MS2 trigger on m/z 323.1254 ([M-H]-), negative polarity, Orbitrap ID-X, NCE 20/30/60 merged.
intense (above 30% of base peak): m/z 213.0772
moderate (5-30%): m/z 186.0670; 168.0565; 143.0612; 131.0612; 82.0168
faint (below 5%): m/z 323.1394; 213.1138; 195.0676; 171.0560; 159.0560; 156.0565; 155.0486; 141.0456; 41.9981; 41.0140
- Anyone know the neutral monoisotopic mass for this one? 324.1335
- Candidate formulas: C11H17ClN10 (+0.2 ppm), C16H16N6O2 (-2.5 ppm), C8H18ClFN10O (-3.3 ppm); 26 CHNOPSFCl formulas within 5 ppm
- Suggest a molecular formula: C16H16N6O2
- IHD? 12
- Inferred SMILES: c1cccc2nc(C3=C(O)CN(CCc4nc(C)no4)C3=N)[nH]c12
